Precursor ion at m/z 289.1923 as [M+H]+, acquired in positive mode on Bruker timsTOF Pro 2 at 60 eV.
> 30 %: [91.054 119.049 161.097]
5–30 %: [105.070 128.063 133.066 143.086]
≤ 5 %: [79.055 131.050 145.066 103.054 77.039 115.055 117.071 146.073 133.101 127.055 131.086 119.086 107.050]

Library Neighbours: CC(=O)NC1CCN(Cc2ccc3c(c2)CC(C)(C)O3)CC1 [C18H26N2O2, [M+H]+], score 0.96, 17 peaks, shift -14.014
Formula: C17H24N2O2
Smiles: CC1(C)Cc2cc(CN3CCC(C(N)=O)CC3)ccc2O1
